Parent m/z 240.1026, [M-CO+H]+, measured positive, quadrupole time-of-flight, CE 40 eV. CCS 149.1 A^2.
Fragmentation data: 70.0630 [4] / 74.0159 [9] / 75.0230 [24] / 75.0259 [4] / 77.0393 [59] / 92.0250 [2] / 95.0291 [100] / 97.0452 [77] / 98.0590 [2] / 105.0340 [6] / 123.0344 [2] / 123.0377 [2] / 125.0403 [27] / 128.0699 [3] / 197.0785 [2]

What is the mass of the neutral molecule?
267.0907
Precursor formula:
C12H15FNO3+
Formula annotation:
C13H14FNO4
Structure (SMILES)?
O=C(O)CN(C(=O)COc1ccccc1F)C1CC1
Library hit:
2-[N-cyclopropyl-2-(2-fluorophenoxy)acetamido]acetic acid
